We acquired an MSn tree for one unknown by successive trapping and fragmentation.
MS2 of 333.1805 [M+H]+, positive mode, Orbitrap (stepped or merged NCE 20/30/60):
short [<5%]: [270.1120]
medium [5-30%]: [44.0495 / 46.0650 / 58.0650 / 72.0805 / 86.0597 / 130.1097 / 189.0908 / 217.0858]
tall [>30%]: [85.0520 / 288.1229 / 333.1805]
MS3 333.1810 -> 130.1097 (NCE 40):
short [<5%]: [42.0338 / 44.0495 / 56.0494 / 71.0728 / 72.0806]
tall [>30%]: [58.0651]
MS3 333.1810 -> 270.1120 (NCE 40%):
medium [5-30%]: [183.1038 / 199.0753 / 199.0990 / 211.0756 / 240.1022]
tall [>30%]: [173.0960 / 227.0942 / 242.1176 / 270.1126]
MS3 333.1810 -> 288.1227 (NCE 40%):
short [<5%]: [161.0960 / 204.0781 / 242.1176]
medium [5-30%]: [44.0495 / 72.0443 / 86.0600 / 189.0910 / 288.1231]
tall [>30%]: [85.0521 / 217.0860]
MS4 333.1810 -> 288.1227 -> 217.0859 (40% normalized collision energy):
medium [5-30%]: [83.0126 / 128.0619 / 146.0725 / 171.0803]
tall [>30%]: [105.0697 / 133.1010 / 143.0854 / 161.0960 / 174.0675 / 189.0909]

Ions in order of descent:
C18H25N2O4+ -(C12H11O3)-> C6H14N2O+
C18H25N2O4+ -(C2H9NO)-> C16H16NO3+
C18H25N2O4+ -(C2H7N)-> C16H18NO4+ -(C3H5NO)-> C13H13O3+
1. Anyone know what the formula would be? C18H24N2O4
2. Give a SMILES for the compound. C(CNC(=O)COc1ccc2c(C)c(C)c(=O)oc2c1C)N(C)C
